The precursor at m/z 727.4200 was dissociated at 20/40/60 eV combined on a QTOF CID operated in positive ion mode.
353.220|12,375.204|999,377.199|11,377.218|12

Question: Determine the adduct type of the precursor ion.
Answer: [2M+Na]+
Question: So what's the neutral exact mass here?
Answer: 352.2151
Question: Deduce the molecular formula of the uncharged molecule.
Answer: C22H28N2O2
Question: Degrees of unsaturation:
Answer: 10
